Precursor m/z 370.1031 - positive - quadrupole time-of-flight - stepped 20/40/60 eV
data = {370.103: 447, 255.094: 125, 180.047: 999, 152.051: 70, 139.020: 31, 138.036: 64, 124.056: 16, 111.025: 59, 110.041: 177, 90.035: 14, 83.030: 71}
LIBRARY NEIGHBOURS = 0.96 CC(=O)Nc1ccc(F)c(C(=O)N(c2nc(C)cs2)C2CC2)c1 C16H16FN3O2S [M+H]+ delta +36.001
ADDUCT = [M+H]+
CANDIDATE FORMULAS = C9H21ClFN3O9 (+2.1 ppm), C16H15ClF3N5 (-2.7 ppm), C19H16FN3O2S (+3.0 ppm), C12H24N3O4PS2 (+3.4 ppm), C10H15F3N7O3P (+8.7 ppm); 124 CHNOPSFCl formulas within 10 ppm
FORMULA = C19H16FN3O2S
FRAGMENTS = 255.094 C15H12FN2O+, 180.047 C9H7FNO2+, 110.041 C6H5FN+
SMILES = CC(=O)Nc1ccc(F)c(C(=O)N(c2ccccc2)c2nc(C)cs2)c1
